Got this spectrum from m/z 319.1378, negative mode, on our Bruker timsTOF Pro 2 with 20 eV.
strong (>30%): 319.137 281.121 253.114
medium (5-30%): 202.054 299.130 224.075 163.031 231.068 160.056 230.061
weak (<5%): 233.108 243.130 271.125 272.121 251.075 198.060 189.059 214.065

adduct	[M-H]-
candidate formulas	C16H18F2N4O (+0.7 ppm), C15H22F2O5 (+4.8 ppm), C17H27Cl2F (-7.2 ppm); 40 CHNOPSFCl formulas within 10 ppm
formula	C16H18F2N4O
fragments	299.130 C16H16FN4O-, 281.121 C16H14FN4-, 231.068 C11H8FN4O-, 160.056 C10H7FN-
neutral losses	FH (hydrogen fluoride) to 299.130
smiles	c1(F)ccc(F)c(CN(C(=O)c2n[nH]nc2C)C2CCCC2)c1
name	N-cyclopentyl-N-[(2,5-difluorophenyl)methyl]-5-methyl-2H-1,2,3-triazole-4-carboxamide
